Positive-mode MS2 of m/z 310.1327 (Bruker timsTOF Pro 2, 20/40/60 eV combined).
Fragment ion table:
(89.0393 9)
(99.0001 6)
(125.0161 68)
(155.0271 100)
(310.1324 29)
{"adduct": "[M+H]+", "neutral_mass": "309.1244", "precursor_ion": "C15H21ClN3O2+", "fragments": "155.0271 C8H8ClO+, 125.0161 C7H6Cl+, 89.0393 C7H5+", "diagnostic_ions": "125.0161 = chlorobenzyl", "formula": "C15H20ClN3O2", "rdbe": "7", "groups": "methoxy, tertiary amine, urea, benzene ring, piperidine, aryl chloride", "smiles": "COc1cc(Cl)ccc1CN1CCC2C(C1)NC(=O)N2C"}
